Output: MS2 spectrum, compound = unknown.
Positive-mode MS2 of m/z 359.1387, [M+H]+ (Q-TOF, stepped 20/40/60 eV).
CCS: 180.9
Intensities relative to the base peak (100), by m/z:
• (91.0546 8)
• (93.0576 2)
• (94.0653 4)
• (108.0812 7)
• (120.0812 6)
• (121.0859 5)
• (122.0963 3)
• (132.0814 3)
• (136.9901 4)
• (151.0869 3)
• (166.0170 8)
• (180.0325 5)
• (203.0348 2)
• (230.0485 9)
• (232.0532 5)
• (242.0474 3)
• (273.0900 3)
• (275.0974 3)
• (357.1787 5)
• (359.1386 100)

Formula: C17H19ClN6O
Smiles: Cc1noc(C23CCN(C)CC2CN(c2ccc(Cl)c(C#N)n2)C3)n1
